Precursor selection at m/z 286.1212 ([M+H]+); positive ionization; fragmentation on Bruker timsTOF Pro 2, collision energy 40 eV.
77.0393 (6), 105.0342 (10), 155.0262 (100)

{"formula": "C14H20ClNO3", "fragments": "155.0262 C8H8ClO+, 105.0342 C7H5O+, 77.0393 C6H5+", "diagnostic_ions": "77.0393 = phenyl", "groups": "alcohol; methoxy; tertiary amine; benzene ring; piperidine; aryl chloride", "smiles": "COc1ccc(CN2CCC(O)C(CO)C2)cc1Cl"}
